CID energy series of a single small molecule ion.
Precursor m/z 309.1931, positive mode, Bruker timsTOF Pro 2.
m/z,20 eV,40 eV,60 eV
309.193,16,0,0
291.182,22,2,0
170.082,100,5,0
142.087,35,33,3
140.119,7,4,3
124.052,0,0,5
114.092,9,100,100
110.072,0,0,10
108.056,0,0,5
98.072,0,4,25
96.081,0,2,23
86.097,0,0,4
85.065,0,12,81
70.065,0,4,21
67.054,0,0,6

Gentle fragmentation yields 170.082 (C8H12NO3+) as the main ion, while stronger fragmentation makes 114.092 (C6H12NO+) the main ion.
Q: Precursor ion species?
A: [M+H]+
Q: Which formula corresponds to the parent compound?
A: C15H24N4O3
Q: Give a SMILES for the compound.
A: Cc1cc(NC(=O)CN2CCCCC(O)C2=O)nn1C(C)C
Q: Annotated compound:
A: 2-(3-hydroxy-2-oxoazepan-1-yl)-N-[5-methyl-1-(propan-2-yl)-1H-pyrazol-3-yl]acetamide
